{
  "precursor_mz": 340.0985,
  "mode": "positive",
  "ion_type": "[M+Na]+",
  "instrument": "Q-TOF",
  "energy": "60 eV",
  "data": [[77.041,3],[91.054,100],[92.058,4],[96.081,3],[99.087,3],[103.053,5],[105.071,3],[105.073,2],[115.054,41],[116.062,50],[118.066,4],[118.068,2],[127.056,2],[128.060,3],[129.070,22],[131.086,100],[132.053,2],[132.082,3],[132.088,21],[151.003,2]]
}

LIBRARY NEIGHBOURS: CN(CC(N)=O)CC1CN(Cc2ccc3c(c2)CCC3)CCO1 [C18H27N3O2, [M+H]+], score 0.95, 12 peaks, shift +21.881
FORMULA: C17H19NO3S
FRAGMENTS: 132.082 C9H10N+, 131.086 C10H11+, 129.070 C10H9+, 118.066 C8H8N+, 116.062 C9H8+, 115.054 C9H7+, 91.054 C7H7+
RDBE: 9
NAME: 4-methoxy-N-(5-methyl-2,3-dihydro-1H-inden-1-yl)benzene-1-sulfonamide
SMILES: COc1ccc(S(=O)(=O)NC2CCc3cc(C)ccc32)cc1
